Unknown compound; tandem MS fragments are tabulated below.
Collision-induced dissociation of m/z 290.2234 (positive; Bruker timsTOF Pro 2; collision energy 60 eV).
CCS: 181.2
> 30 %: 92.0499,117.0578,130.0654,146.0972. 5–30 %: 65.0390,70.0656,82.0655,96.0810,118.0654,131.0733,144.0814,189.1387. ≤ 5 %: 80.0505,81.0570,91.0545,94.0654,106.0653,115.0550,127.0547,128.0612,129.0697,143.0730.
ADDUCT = [M+H]+
FORMULA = C17H27N3O
SMILES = CCC(C)NC(=O)CN1CCC(Cc2cccnc2)CC1
NAME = N-(butan-2-yl)-2-{4-[(pyridin-3-yl)methyl]piperidin-1-yl}acetamide
